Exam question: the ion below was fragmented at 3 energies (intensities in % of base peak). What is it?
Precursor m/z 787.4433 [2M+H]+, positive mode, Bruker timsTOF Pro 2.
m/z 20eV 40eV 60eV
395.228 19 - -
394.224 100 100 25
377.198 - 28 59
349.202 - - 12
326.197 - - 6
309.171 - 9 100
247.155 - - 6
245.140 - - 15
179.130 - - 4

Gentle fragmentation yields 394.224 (C22H28N5O2+) as the main ion, while stronger fragmentation makes 309.171 (C18H21N4O+) the main ion.
FRAGMENTS	394.224 C22H28N5O2+; 377.198 C22H25N4O2+; 349.202 C21H25N4O+; 309.171 C18H21N4O+; 245.140 C13H17N4O+
FORMULA	C22H27N5O2
SMILES	Cc1ccccc1C(N)C(=O)Nc1ccc(N2CCN(C(=O)C3CC3)CC2)nc1
